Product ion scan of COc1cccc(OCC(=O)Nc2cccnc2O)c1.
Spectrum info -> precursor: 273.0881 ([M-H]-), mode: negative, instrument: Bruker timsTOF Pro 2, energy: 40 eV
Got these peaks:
strong (>30%): 123.045 121.041 109.041 108.022
medium (5-30%): 149.036 119.026
weak (<5%): 94.030
CCS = 160.9
